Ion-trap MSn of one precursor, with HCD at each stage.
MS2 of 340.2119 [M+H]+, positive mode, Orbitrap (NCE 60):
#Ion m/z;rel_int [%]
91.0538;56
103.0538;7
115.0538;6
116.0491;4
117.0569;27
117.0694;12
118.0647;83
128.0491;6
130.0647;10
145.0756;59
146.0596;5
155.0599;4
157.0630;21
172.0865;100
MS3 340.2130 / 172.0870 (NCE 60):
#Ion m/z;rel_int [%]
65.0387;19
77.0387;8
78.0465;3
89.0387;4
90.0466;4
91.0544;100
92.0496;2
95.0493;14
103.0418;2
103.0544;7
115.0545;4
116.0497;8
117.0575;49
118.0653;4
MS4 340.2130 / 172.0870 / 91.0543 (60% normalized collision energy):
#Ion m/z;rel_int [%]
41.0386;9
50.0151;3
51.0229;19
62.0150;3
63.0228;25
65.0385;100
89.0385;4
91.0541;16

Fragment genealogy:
C19H26N5O+, minus C9H16N2O gives C10H10N3+, minus C3H3N3 gives C7H7+
FORMULA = C19H25N5O
SMILES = CC(NCCCC1(C#N)CCOCC1)c1ccc(-n2cncn2)cc1
